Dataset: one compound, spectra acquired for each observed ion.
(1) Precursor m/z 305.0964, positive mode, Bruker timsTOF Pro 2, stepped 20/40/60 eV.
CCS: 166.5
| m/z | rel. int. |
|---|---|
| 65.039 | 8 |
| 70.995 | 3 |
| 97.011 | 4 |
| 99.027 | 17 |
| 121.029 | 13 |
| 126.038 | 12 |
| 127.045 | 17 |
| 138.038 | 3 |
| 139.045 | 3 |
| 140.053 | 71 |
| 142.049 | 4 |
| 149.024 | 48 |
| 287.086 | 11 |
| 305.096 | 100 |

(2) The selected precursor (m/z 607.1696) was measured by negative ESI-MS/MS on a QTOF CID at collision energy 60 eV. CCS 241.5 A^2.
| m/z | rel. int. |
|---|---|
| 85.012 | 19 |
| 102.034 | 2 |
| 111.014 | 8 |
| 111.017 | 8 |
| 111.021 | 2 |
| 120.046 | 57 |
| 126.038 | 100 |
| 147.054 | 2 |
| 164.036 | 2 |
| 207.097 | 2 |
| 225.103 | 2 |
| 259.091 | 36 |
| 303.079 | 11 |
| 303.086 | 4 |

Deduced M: 304.0891 from 305.0964 as [M+H]+; 304.0884 from 607.1696 as [2M-H]-.
Deduce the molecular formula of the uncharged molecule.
C15H16N2O3S
Product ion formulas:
from the [2M-H]- precursor, 259.091 C14H15N2OS-; 126.038 C6H8NS-; 120.046 C7H6NO-; 111.014 C5H5NS-
Any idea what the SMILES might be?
C(=O)(NCCc1sc(C)nc1C)c1cccc(C(=O)O)c1
